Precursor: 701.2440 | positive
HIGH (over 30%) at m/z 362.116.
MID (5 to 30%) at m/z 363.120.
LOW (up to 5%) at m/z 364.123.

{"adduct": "[2M+Na]+", "formula": "C20H18FNO3", "fragments": "362.116 C20H18FNNaO3+", "rdbe": "12", "instrument": "Bruker timsTOF Pro 2", "collision_energy": "40 eV", "ccs": "256.0"}
